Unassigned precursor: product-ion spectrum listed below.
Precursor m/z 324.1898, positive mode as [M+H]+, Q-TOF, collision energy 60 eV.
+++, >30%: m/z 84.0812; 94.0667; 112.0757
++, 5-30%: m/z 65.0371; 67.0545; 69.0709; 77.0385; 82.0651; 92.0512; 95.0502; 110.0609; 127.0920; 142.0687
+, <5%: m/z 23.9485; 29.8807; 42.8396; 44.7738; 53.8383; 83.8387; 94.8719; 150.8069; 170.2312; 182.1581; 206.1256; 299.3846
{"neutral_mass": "323.1821", "diagnostic_ions": "84.0812 = tetrahydropyridinium (piperidine type)", "formula": "C14H24F3N3O2", "rdbe": "3", "smiles": "CC(C)(C)CC(NC(=O)N1CCC(C(N)=O)CC1)C(F)(F)F"}
